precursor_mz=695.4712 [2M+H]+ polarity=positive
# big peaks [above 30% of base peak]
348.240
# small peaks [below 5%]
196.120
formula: C18H29N5O2
groups: amide; lactam
smiles: CCC(CC1CCCC1)C(=O)N(C)Cc1nnc2n1CCN(C)C2=O
instrument: Bruker timsTOF Pro 2
collision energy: stepped 20/40/60 eV
ccs: 267.6
